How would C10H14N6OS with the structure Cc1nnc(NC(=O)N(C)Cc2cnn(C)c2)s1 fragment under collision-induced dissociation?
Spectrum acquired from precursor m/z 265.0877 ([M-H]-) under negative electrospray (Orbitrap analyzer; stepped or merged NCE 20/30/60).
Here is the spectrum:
Big peaks, > 30 %:
192.0892 265.0871
Mid-size peaks, 5–30 %:
98.0359 41.0142 40.0064
Small peaks, ≤ 5 %:
41.9982 122.0723 95.0613 81.0457 183.0486
